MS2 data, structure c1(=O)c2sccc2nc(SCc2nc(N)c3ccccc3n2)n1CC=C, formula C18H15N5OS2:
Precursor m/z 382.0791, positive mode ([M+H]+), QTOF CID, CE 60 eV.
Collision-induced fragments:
- strong (over 30%): 129.045; 190.044
- medium (5 to 30%): 102.034; 119.061; 126.001; 131.060; 145.063; 146.071; 153.012; 159.079; 173.017
- weak (up to 5%): 118.052; 184.078; 191.027; 192.039; 308.061
